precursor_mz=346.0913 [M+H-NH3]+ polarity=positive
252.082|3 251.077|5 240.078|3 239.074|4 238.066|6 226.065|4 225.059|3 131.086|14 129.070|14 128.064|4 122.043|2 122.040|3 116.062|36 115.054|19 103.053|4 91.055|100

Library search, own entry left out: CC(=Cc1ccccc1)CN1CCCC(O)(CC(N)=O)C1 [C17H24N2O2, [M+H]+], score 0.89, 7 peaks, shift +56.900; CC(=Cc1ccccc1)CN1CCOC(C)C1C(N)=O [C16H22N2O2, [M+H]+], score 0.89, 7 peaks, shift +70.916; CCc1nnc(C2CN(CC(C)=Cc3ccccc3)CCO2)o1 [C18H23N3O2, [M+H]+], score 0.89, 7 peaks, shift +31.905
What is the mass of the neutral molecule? 362.1100
Anyone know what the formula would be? C18H19FN2O3S
Key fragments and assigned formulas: 251.077 C13H14FNOS+, 129.070 C10H9+, 116.062 C9H8+, 115.054 C9H7+, 91.055 C7H7+
Do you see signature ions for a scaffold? 91.055 = benzyl/tropylium
Please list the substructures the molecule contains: amide, aniline nitrogen, sulfonamide, benzene ring, aryl fluoride
Which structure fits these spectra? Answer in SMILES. S(=O)(=O)(c1ccc2c(c1)CCCC2)N(C)c1c(F)cccc1C(N)=O
Instrument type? Bruker timsTOF Pro 2
Collision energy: 60 eV
CCS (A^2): 170.8
